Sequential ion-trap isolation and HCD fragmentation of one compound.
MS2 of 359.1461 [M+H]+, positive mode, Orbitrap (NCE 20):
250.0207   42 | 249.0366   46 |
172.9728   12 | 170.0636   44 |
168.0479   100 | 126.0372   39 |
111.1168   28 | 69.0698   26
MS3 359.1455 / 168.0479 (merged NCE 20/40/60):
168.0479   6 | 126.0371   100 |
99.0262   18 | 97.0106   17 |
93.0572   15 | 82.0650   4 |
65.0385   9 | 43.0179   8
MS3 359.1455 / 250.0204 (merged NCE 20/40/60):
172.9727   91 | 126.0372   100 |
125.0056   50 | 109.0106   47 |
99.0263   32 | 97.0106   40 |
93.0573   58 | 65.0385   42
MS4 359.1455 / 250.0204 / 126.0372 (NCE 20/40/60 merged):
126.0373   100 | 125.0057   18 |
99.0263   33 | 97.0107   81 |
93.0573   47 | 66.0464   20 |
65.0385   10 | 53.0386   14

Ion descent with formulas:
C16H27N2O3S2+, minus C8H17NO2S gives C8H10NOS+
Molecular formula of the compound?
C16H26N2O3S2
Structure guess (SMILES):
CC(=O)NCCc1ccc(S(=O)(=O)NC2CCCCCCC2)s1
